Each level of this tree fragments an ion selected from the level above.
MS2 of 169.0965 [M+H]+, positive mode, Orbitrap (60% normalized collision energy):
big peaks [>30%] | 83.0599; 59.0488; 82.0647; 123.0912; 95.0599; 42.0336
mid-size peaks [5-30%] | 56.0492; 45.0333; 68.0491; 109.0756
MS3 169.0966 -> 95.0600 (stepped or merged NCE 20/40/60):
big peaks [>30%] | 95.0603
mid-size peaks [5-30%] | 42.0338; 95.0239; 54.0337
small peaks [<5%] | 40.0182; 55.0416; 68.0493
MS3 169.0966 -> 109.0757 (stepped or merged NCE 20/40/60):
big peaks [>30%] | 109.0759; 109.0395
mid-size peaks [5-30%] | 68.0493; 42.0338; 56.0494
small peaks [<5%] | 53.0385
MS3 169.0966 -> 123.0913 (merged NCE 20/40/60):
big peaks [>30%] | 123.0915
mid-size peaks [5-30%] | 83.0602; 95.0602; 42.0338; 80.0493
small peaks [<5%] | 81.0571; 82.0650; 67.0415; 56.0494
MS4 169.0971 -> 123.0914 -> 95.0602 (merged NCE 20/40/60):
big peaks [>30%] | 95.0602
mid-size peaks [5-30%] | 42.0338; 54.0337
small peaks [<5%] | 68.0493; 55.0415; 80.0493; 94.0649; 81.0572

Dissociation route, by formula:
C8H13N2O2+ -(C3H6O2)-> C5H7N2+
C8H13N2O2+ -(C2H4O2)-> C6H9N2+
C8H13N2O2+ -(CH2O2)-> C7H11N2+ -(C2H4)-> C5H7N2+
FORMULA: C8H12N2O2
SMILES: Cn1cc(C(C)(C)C(=O)O)cn1
